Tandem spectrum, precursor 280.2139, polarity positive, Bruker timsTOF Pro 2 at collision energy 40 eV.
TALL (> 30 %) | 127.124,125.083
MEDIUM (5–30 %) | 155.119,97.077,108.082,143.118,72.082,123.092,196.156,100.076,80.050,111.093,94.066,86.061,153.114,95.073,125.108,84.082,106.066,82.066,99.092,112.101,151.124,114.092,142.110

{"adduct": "[M+H]+", "formula": "C14H25N5O", "smiles": "CCN1CCN(Cc2cn(C(C)(C)C)nn2)C(C)C1=O"}
